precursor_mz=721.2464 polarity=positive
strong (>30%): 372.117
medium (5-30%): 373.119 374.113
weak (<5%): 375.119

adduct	[2M+Na]+
formula	C17H23N3OS2
fragments	372.117 C17H23N3NaOS2+
smiles	CN(C)CC1CCN(C(=O)Cc2csc(-c3cccs3)n2)CC1
instrument	Bruker timsTOF Pro 2
collision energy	20/40/60 eV combined
ccs	266.4
